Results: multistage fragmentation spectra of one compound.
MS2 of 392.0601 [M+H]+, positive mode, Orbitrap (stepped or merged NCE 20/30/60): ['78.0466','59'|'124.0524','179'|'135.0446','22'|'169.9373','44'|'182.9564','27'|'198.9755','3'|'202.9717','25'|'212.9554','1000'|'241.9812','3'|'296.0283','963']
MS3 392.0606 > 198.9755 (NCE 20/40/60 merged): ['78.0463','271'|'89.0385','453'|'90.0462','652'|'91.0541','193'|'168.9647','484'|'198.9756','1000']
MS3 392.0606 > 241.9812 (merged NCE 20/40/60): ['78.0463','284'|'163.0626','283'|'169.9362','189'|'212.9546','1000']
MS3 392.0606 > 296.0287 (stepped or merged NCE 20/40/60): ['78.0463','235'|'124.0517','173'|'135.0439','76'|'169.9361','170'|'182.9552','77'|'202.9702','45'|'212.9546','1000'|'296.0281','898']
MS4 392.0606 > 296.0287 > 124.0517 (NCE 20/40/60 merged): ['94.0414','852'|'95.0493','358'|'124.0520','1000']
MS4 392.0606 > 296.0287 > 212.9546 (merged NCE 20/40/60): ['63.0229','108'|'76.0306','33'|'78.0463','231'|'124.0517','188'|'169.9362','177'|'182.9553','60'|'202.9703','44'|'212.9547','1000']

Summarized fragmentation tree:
C17H19BrN3O3+ -(C8H10N2O)-> C9H9BrNO2+
C17H19BrN3O3+ -(C4H4N2O)-> C13H15BrNO2+ -(C5H9N)-> C8H6BrO2+
{"formula": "C17H18BrN3O3", "smiles": "COc1ccc(Br)c(C(=O)N2CCCC(Oc3ccncn3)C2)c1"}
